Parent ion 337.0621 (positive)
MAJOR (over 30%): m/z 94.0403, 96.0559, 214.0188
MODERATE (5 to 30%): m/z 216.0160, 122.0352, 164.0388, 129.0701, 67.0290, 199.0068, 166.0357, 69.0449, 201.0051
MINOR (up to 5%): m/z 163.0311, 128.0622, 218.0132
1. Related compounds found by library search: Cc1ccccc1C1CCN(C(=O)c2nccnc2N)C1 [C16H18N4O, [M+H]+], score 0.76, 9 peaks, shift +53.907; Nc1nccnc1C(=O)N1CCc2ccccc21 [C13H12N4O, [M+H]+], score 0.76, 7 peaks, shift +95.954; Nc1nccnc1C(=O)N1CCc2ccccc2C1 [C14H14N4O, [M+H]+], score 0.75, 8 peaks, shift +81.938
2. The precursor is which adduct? [M+H]+
3. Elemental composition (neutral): C15H14Cl2N4O
4. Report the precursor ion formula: C15H15Cl2N4O+
5. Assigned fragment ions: 214.0188 C10H10Cl2N+, 96.0559 C4H6N3+, 94.0403 C4H4N3+
6. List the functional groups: amide; benzene ring; aryl chloride
7. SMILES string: CC1c2cc(Cl)c(Cl)cc2CCN1C(=O)c1nccnc1N
8. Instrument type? Bruker timsTOF Pro 2
9. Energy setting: 40 eV
10. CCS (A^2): 184.5
